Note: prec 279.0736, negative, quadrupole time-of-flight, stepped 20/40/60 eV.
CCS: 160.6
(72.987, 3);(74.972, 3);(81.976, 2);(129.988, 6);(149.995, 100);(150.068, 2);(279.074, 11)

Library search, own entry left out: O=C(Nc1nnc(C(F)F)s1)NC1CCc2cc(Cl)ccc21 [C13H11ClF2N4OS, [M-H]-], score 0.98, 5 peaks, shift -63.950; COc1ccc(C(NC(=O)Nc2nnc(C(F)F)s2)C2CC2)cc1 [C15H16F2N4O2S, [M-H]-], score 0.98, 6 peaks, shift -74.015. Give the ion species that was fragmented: [M-H]-. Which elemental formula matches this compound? C9H14F2N4O2S. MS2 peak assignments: 149.995 C3H2F2N3S-; 129.988 C3HFN3S-. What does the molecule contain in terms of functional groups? alcohol; urea. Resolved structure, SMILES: CC(C)C(O)CNC(=O)Nc1nnc(C(F)F)s1.
